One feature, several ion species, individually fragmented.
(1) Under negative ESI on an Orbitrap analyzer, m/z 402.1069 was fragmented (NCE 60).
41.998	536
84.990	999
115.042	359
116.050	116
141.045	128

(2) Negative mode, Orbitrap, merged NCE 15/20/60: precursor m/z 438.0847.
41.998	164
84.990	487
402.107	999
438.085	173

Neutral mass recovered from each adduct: 403.1142 from 402.1069 as [M-H]-, 403.1153 from 438.0847 as [M+Cl]-.
Molecular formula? C20H16F3N3O3. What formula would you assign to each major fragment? from the [M+Cl]- precursor, 402.107 C20H15F3N3O3-, 84.990 CF3O-, 41.998 CNO-. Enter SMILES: c1cc2cc[nH]c2cc1C(=O)N1CCNC(=O)C1c1ccc(OC(F)(F)F)cc1.
